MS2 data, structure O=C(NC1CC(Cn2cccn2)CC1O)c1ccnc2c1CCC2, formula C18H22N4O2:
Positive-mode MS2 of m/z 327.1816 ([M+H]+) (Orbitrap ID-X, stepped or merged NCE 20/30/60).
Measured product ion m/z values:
- large (30-100%): 69.044,79.054,91.054,118.065,136.075,146.060,146.096,147.091,309.171,327.181
- medium (5-30%): 95.049,117.057,131.073,163.086,208.097,241.133
